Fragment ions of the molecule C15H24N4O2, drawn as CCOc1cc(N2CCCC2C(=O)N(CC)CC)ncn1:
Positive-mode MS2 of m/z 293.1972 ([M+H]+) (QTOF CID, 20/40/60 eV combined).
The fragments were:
strong (>30%): 164.0829 293.1977
medium (5-30%): 70.0657 137.0592 95.0248 136.0517
weak (<5%): 96.0323 68.0136 110.0484 120.0454 192.0771 192.1138
CCS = 171.1
